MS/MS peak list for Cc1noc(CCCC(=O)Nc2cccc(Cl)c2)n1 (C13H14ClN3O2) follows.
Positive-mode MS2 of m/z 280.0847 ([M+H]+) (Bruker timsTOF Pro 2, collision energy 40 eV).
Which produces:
69.0335 510 C4H5O+
82.0525 408 C4H6N2+
83.0243 725 C3H3N2O+
97.0760 476 C5H9N2+
125.0716 999 C6H9N2O+
128.0263 402 C6H7ClN+
153.0665 772 C7H9N2O2+
164.0264 533 C9H7ClN+
